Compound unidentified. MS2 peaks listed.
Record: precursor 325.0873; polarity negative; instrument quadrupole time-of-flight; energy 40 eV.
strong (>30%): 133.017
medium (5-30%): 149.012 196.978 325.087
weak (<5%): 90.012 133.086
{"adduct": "[M-H]-", "neutral_mass": "326.0936", "precursor_ion": "C14H17N2O5S-", "fragments": "196.978 C7H3NO4S-, 133.017 C7H3NO2-", "formula": "C14H18N2O5S", "rdbe": "7", "groups": "sulfonamide, benzene ring, morpholine", "smiles": "C1CN(S(=O)(=O)c2ccc3[nH]c(=O)oc3c2)CC(C)(CC)O1", "name": "6-[(2-ethyl-2-methylmorpholin-4-yl)sulfonyl]-2,3-dihydro-1,3-benzoxazol-2-one"}
